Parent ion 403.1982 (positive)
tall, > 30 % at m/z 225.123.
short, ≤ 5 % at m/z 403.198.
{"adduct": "[M+H]+", "candidate_formulas": "C17H35FO5S2 (-0.2 ppm), C17H27FN4O6 (-1.3 ppm), C20H26N4O5 (+1.5 ppm), C18H34ClF2O3P (+1.8 ppm), C15H35ClN4O2S2 (+4.8 ppm); 52 CHNOPSFCl formulas within 5 ppm", "formula": "C20H26N4O5", "precursor_ion": "C20H27N4O5+", "fragments": "225.123 C11H17N2O3+", "groups": "amide, lactam, tertiary amine, morpholine", "smiles": "Cc1cc(N2CC34C=CC(O3)C(C(=O)NCCCN3CCOCC3)C4C2=O)no1", "instrument": "Orbitrap ID-X", "collision_energy": "NCE 15%"}
